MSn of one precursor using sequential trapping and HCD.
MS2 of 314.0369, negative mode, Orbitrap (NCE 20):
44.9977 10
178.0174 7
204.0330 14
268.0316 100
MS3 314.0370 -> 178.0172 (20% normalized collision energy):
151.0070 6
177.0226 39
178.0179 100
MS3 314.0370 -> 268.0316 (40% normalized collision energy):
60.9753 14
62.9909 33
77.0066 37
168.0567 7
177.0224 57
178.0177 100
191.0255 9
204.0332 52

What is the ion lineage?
C12H13ClN3O3S- -(C4H8O3S)-> C8H5ClN3-
C12H13ClN3O3S- -(CH2O2)-> C11H11ClN3OS-
PRECURSOR_TYPE: [M+HCOO]-. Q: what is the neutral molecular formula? C11H12ClN3OS. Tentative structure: C[S+]([O-])CCNc1ccc2cc(Cl)cnc2n1.
